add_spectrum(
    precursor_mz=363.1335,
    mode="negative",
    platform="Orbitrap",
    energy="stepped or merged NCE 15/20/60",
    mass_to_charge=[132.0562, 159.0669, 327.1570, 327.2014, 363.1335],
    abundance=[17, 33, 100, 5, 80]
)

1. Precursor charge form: [M+Cl]-
2. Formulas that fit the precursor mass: C21H22F2O (+0.7 ppm), C16H20N6O2 (-2.1 ppm), C14H29ClO6 (-3.6 ppm), C9H25FN8S2 (+4.1 ppm), C13H29FN2O2S2 (-4.1 ppm); 23 CHNOPSFCl formulas within 5 ppm
3. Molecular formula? C16H20N6O2
4. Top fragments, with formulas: 327.1570 C16H19N6O2-, 159.0669 C8H7N4-
5. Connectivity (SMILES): CN1CC(CCNC(=O)Nc2cnn(-c3ccncc3)c2)CC1=O
